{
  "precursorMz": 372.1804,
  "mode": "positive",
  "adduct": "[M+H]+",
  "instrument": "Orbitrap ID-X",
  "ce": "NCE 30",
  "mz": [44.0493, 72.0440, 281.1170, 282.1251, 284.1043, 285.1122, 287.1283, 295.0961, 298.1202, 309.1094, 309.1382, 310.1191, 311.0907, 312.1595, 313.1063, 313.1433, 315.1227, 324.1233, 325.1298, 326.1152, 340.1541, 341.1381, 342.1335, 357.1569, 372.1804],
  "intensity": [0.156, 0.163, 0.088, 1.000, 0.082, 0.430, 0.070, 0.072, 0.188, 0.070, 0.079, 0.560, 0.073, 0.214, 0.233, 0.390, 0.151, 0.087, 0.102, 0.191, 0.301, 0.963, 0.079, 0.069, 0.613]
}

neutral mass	371.1733
precursor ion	C21H26NO5+
fragments	341.1381 C20H21O5+, 313.1433 C19H21O4+, 310.1191 C19H18O4+, 285.1122 C17H17O4+, 282.1251 C18H18O3+
neutral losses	CH5N (methylamine) to 341.1381
formula	C21H25NO5
rdbe	10
class	Hydrocarbon derivatives / Tropones
np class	Alkaloids; Tyrosine alkaloids
groups	methoxy, secondary amine, benzene ring
smiles	CNC1CCc2cc(OC)c(OC)c(OC)c2-c2ccc(OC)c(=O)cc21
name	Demecolcine
main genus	Colchicum
